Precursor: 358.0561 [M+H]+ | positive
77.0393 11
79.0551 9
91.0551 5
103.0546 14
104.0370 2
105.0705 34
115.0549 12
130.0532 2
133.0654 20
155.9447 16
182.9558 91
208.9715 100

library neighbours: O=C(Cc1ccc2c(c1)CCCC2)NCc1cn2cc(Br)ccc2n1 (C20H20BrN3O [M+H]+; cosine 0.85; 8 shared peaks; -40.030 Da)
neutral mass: 357.0477
formula: C17H16BrN3O
precursor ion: C17H17BrN3O+
fragments: 208.9715 C8H6BrN2+, 133.0654 C9H9O+, 105.0705 C8H9+
smiles: c12ccccc1CC(O)C2NCc1cn2ccc(Br)cc2n1
instrument: Bruker timsTOF Pro 2
collision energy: 60 eV
